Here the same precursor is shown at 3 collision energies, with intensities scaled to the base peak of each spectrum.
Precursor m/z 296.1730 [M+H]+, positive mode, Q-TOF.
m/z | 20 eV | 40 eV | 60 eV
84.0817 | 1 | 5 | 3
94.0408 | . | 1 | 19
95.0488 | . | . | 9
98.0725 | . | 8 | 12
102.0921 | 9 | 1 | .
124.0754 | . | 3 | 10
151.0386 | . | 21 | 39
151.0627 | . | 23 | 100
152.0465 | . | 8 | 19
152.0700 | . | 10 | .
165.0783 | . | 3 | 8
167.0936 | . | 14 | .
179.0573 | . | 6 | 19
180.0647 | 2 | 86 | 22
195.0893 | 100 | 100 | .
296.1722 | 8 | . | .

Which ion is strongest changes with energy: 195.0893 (C8H11N4O2+) at the low end, 151.0627 (C6H7N4O+) at the high end.
Write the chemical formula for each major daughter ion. 195.0893 C8H11N4O2+; 179.0573 C7H7N4O2+; 167.0936 C7H11N4O+; 152.0465 C6H6N3O2+; 151.0627 C6H7N4O+; 98.0725 C4H8N3+; 94.0408 C4H4N3+
What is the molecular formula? C13H21N5O3
Please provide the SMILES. CCC1(O)CN(C(=O)Nc2c(OC)ncnc2N(C)C)C1
